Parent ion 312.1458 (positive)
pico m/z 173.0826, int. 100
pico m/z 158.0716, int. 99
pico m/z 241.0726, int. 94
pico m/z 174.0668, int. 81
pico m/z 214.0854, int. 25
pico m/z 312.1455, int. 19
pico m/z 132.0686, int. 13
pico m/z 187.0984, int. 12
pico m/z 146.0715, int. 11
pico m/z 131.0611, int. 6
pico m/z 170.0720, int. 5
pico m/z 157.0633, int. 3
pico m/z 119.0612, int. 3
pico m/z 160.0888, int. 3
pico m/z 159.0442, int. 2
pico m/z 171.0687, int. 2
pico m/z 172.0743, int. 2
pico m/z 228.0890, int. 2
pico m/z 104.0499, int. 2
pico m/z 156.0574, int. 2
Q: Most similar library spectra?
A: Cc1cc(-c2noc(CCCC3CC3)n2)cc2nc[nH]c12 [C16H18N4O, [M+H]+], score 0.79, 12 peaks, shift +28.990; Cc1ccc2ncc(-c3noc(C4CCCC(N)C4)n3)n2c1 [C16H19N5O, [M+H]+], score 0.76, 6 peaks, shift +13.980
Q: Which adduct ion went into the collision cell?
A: [M+H]+
Q: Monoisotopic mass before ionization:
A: 311.1382
Q: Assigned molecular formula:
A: C16H17N5O2
Q: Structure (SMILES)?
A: Cc1cc(-c2noc(CC(=O)NCC3CC3)n2)cc2nc[nH]c12
Q: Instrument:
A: Bruker timsTOF Pro 2
Q: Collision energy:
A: 40 eV
Q: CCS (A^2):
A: 190.4
